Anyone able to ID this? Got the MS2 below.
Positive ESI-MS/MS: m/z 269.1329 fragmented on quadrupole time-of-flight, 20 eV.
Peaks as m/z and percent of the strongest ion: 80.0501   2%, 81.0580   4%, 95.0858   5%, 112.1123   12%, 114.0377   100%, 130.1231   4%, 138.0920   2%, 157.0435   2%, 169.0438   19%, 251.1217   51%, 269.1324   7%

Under [M+H]+, neutral M equals 269.1329 - 1.0073 = 268.1256 Da.
19 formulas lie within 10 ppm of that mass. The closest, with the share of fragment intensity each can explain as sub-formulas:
C10H21FN2O3S -0.3 ppm, 62%
C13H20N2O2S +4.0 ppm, 100%
C8H21ClN6S +7.2 ppm, 70%
C8H18F2N6S -9.5 ppm, 61%
Assigning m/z 251.1217 as C13H19N2OS+ works for C13H20N2O2S; the same peak has no subformula in C8H21ClN6S.
Formula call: C13H20N2O2S | +4.0 ppm | RDBE 5
The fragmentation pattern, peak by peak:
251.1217 C13H19N2OS+, loss of water (H2O)
169.0438 C7H9N2OS+, loss of C6H12O
130.1231 C7H16NO+, loss of C6H5NOS
114.0377 C5H8NS+, loss of C8H13NO2
112.1123 C7H14N+, loss of C6H7NO2S
95.0858 C7H11+, loss of C6H10N2O2S
81.0580 C5H7N+, loss of C8H14NO2S
Verdict: 1-{[(1R,2S)-2-hydroxycyclohexyl]methyl}-3-(5-methylthiophen-2-yl)urea, formula C13H20N2O2S, SMILES Cc1ccc(NC(=O)NCC2CCCCC2O)s1.
